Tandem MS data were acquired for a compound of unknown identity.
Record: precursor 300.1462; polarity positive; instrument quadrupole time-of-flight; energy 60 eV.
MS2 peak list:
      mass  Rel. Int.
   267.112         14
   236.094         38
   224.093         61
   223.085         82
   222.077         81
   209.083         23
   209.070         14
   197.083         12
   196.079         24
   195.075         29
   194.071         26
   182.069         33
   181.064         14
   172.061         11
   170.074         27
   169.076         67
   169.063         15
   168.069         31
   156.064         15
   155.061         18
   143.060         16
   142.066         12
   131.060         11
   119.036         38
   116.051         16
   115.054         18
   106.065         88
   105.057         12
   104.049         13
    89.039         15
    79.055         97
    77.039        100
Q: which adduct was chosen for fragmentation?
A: [M+H]+
Q: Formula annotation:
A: C15H17N5O2
Q: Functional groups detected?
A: alcohol; methoxy; aniline nitrogen; benzene ring; pyrazole; pyrimidine
Q: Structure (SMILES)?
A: COCc1cccc(Nc2ncnc3c2cnn3CCO)c1
